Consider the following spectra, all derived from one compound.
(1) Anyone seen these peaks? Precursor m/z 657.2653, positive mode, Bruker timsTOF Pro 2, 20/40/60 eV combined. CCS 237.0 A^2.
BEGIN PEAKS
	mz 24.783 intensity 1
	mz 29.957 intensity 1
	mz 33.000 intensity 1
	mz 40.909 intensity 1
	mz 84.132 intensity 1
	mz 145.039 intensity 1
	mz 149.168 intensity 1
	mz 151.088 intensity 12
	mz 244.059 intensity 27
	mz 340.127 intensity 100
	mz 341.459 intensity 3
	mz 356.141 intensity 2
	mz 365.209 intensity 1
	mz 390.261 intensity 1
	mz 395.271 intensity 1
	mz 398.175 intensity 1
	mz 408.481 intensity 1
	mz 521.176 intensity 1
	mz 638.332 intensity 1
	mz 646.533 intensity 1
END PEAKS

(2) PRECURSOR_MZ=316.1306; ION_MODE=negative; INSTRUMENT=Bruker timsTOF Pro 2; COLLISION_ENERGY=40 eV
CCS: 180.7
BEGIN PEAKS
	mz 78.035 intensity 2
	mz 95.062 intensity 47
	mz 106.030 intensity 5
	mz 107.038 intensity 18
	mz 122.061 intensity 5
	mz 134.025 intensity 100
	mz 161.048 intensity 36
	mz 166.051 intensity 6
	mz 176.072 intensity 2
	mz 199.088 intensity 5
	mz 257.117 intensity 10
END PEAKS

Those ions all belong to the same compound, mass 317.1380 from 657.2653 as [2M+Na]+; 317.1379 from 316.1306 as [M-H]-.
Question: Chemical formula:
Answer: C16H19N3O4
Question: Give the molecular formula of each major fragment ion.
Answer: from the [2M+Na]+ precursor, 340.127 C16H19N3NaO4+, 244.059 C11H11NNaO4+, 151.088 C8H11N2O+
Question: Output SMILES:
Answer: COc1ccc(NC(=O)CCn2nc(C)cc2C)c(C(=O)O)c1
Question: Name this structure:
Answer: 2-[3-(3,5-dimethyl-1H-pyrazol-1-yl)propanamido]-5-methoxybenzoic acid
